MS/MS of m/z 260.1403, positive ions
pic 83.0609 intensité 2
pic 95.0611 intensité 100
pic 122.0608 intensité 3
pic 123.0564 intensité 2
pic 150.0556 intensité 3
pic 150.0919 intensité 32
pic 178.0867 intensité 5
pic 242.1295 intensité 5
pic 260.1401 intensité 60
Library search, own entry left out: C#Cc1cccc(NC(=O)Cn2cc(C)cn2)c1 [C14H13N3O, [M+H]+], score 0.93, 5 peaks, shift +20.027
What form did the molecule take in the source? [M+H]+
Possible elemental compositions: C13H22ClNO2 (-3.4 ppm), C14H17N3O2 (+3.7 ppm), C11H21ClF3N (+6.0 ppm); 13 CHNOPSFCl formulas within 10 ppm
What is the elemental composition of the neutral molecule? C14H17N3O2
Substructure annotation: amide, benzene ring, pyrazole
Any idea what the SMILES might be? CCOc1cccc(NC(=O)Cn2cc(C)cn2)c1
Name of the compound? N-(3-ethoxyphenyl)-2-(4-methyl-1H-pyrazol-1-yl)acetamide
Instrument: Bruker timsTOF Pro 2
Collision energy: 20 eV
